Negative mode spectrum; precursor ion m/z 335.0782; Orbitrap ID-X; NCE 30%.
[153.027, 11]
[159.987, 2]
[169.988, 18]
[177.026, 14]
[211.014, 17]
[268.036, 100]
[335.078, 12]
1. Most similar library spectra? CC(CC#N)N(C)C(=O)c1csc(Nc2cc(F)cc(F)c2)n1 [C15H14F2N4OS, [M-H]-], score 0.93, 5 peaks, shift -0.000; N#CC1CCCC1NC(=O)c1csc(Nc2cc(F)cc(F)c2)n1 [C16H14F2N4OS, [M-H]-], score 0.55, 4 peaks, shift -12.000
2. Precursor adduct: [M-H]-
3. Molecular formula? C15H14F2N4OS
4. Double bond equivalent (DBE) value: 10
5. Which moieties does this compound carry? amide; aniline nitrogen; nitrile; benzene ring; thiazole; aryl fluoride
6. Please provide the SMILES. CC(C#N)CN(C)C(=O)c1csc(Nc2cc(F)cc(F)c2)n1
